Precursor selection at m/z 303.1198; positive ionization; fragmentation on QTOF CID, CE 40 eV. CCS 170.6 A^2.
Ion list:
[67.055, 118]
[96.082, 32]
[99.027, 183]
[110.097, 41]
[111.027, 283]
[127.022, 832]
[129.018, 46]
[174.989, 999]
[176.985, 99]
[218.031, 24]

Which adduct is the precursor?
[M+H]+
Monoisotopic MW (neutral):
302.1123
Give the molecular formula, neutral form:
C13H22N2O2S2
What's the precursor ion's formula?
C13H23N2O2S2+
Major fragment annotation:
174.989 C6H7O2S2+; 111.027 C6H7S+; 110.097 C7H12N+; 99.027 C5H7S+; 67.055 C5H7+
What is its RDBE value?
4
Substructures:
primary amine, sulfonamide, piperidine, thiophene
Compound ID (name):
1-{1-[(4,5-dimethylthiophen-2-yl)sulfonyl]piperidin-3-yl}ethan-1-amine
Annotation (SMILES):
c1(C)cc(S(=O)(=O)N2CCCC(C(C)N)C2)sc1C
